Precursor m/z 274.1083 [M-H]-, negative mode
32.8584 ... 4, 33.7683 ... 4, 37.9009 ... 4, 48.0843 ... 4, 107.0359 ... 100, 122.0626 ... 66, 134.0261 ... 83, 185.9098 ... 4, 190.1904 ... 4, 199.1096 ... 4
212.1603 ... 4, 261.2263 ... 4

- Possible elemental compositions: C15H17NO4 (-0.7 ppm), C9H18N5O3P (+3.1 ppm), C8H17N7O2S (-3.2 ppm); 20 CHNOPSFCl formulas within 10 ppm
- Anyone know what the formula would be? C15H17NO4
- List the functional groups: carboxylic acid; amide; methoxy; benzene ring
- Exam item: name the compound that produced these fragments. 2-methoxy-4-{spiro[2.3]hexane-5-amido}benzoic acid
- SMILES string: COc1cc(NC(=O)C2CC3(CC3)C2)ccc1C(=O)O
- Instrument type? Bruker timsTOF Pro 2
- CE: 40 eV
- Collision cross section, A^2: 189.9
